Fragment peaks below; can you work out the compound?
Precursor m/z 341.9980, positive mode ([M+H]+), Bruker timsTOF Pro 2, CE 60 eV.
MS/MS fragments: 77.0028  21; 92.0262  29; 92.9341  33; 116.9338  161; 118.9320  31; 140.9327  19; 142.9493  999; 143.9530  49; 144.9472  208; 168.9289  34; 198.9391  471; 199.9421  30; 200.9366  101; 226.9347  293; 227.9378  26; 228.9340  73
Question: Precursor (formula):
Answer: C13H13BrNO5+
Question: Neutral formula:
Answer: C13H12BrNO5
Question: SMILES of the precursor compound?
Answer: CC1(NC(=O)c2cc(Br)c3c(c2)OCO3)CCOC1=O
